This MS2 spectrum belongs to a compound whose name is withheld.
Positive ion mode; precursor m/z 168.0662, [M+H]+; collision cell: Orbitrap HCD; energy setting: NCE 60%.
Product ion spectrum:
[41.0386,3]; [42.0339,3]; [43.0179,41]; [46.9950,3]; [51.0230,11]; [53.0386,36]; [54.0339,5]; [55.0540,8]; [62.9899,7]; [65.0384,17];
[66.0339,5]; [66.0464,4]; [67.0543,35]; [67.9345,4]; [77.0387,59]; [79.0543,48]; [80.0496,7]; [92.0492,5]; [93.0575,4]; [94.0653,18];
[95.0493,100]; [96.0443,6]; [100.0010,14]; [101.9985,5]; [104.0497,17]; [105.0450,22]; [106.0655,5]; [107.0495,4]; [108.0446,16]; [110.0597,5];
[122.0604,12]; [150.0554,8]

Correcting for [M+H]+, the parent compound comes out at 168.0662 - 1.0073 = 167.0589 Da.
2 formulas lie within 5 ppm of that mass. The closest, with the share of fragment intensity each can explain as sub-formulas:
C5H10FNO4 -2.8 ppm, 10%
C8H9NO3 +4.1 ppm, 88%
m/z 94.0653 fits C6H8N+ from C8H9NO3 but has no sub-formula in C5H10FNO4.
On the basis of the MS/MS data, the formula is C8H9NO3 (+4.1 ppm; 5 rings and double bonds).
Proposed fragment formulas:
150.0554 C8H8NO2+, loss of water (H2O)
122.0604 C7H8NO+, loss of formic acid (or H2O + CO) (CH2O2)
108.0446 C6H6NO+, loss of C2H4O2
104.0497 C7H6N+, loss of CH4O3
96.0443 C5H6NO+, loss of C3H4O2
94.0653 C6H8N+, loss of C2H2O3
80.0496 C5H6N+, loss of C3H4O3
The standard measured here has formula C8H9NO3 and structure Cc1cc(=O)[nH]c(C)c1C(=O)O.
